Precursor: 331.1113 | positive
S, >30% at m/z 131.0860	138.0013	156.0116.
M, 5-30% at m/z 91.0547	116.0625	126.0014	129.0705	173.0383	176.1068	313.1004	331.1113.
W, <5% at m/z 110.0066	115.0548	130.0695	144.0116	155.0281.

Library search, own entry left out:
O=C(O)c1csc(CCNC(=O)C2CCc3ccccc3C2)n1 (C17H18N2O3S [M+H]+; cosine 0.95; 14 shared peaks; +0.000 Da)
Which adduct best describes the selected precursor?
[M+H]+
Suggest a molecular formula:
C17H18N2O3S
double_bond_equivalents:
10
Report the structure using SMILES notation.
O=C(O)c1csc(CCNC(=O)C2CCCc3ccccc32)n1
Instrument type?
Bruker timsTOF Pro 2
Energy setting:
stepped 20/40/60 eV
CCS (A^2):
178.2
